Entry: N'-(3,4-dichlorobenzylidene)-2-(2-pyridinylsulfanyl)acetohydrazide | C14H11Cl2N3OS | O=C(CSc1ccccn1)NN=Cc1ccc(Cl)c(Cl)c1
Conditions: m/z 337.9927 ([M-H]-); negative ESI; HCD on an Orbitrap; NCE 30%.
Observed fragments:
- above 30% of base peak: 110.006 [C5H4NS-],264.009
- 5-30%: 93.045,167.028,186.983
- below 5%: 41.998 [CNO-],72.975 [C2HOS-],150.001
